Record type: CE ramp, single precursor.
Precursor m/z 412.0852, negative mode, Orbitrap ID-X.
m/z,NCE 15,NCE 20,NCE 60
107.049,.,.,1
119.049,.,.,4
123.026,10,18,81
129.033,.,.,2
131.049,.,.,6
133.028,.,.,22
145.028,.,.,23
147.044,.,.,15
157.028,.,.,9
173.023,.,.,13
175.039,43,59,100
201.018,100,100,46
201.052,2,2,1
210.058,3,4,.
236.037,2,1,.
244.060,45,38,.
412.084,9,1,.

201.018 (C11H5O4-) rules the low-energy spectrum, and 175.039 (C10H7O3-) rules the high-energy one.
{"adduct": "[M-H]-", "fragments": "244.060 C13H10NO4-; 201.018 C11H5O4-; 175.039 C10H7O3-; 173.023 C10H5O3-; 147.044 C9H7O2-; 145.028 C9H5O2-; 133.028 C8H5O2-; 123.026 C7H7S-", "formula": "C21H19NO6S", "smiles": "O=C(Cc1cc(=O)oc2cc(O)ccc12)NC(CSCc1ccccc1)C(=O)O", "name": "EiM07-29661"}
